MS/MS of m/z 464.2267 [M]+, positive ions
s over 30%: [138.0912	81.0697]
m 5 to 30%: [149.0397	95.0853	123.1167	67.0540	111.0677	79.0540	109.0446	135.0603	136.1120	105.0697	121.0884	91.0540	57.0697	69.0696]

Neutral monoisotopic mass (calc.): 464.2275. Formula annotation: C28H30F2N2O2. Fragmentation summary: 149.0397 C9H6FO+, 138.0912 C8H12NO+, 123.1167 C9H15+, 111.0677 C6H9NO+, 95.0853 C7H11+, 81.0697 C6H9+, 79.0540 C6H7+, 67.0540 C5H7+. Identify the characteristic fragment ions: 109.0446 = fluorobenzyl. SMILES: CC1(C)C=C(CN2CC(=Cc3ccc(F)cc3)C(=O)C(=Cc3ccc(F)cc3)C2)C(C)(C)N1O. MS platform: Orbitrap ID-X. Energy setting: 60% (normalized).
